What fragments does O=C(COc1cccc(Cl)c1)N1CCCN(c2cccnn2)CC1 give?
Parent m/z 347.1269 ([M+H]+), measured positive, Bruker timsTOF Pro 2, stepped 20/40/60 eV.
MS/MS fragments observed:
99.069	9
108.056	15
111.000	9
122.072	18
134.072	15
136.088	25
179.130	10
347.128	100
